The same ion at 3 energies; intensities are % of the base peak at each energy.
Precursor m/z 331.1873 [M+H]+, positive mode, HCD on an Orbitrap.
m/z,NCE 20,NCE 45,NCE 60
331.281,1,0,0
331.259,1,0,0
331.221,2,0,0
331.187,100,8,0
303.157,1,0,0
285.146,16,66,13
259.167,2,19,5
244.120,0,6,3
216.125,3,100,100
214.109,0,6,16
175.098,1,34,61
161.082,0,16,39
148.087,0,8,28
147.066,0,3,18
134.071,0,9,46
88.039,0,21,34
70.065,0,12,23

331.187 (C16H23N6O2+) rules the low-energy spectrum, and 216.125 (C11H14N5+) rules the high-energy one.
For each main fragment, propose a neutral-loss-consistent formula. 285.146 C14H17N6O+; 259.167 C13H19N6+; 216.125 C11H14N5+; 214.109 C11H12N5+; 175.098 C9H11N4+; 161.082 C8H9N4+; 148.087 C8H10N3+; 134.071 C7H8N3+. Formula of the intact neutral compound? C16H22N6O2. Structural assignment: N1(c2nccnc2-n2nc(C)cc2C)CCN(C(=O)OCC)CC1.
